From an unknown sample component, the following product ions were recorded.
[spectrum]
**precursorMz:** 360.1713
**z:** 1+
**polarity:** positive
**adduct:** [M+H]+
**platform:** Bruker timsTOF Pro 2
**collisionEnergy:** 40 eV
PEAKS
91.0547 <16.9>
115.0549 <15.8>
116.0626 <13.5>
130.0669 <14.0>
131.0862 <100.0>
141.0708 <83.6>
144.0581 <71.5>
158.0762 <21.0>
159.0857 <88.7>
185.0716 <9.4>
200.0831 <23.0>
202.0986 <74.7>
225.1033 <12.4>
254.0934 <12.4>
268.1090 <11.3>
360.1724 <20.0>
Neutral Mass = 359.1634
Precursor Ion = C22H22N3O2+
Fragments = 202.0986 C11H12N3O+, 200.0831 C11H10N3O+, 141.0708 C11H9+, 131.0862 C10H11+, 130.0669 C9H8N+, 116.0626 C9H8+, 115.0549 C9H7+, 91.0547 C7H7+
Diagnostic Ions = 91.0547 = benzyl/tropylium
Formula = C22H21N3O2
Rdbe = 14
Groups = amide, benzene ring, pyrimidine
Smiles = Cc1cccc(C2CC2C(=O)Nc2ccc(Oc3nccc(C)n3)cc2)c1
Name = rac-(1R,2R)-2-(3-methylphenyl)-N-{4-[(4-methylpyrimidin-2-yl)oxy]phenyl}cyclopropane-1-carboxamide
